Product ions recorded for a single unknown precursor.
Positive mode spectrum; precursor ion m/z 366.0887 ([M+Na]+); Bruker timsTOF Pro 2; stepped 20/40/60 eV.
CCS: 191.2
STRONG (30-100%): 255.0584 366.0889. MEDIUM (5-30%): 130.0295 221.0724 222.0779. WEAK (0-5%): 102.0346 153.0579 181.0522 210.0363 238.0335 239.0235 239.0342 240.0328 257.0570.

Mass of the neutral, [M+Na]+ basis: 366.0887 - 22.9892 = 343.0995 Da
76 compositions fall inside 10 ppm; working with C17H17N3O3S (+1.2 ppm; RDBE 11).
Consistent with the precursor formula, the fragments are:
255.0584 C14H11N2OS+, loss of C3H6NNaO2
238.0335 C14H8NOS+, loss of C3H9N2NaO2
What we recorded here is 2-[1-oxo-4-(thiophen-2-yl)-1,2-dihydrophthalazin-2-yl]ethyl N,N-dimethylcarbamate, with formula C17H17N3O3S and SMILES CN(C)C(=O)OCCn1nc(-c2cccs2)c2ccccc2c1=O.
